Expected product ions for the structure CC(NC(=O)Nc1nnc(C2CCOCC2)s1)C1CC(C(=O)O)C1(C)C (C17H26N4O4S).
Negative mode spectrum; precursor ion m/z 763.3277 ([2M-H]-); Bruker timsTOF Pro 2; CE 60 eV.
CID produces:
TALL, over 30%:
196.0981 [C10H14NO3-]	184.0552 [C7H10N3OS-]	170.1187 [C9H16NO2-]
CCS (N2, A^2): 290.1
